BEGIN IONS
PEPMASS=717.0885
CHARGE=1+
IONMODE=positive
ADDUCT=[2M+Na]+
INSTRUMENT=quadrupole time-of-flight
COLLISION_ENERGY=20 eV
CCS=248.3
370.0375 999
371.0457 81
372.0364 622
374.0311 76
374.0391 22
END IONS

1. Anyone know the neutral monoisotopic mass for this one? 347.0491
2. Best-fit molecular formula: C15H16Cl2FNO3
3. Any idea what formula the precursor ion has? C30H32Cl4F2N2NaO6+
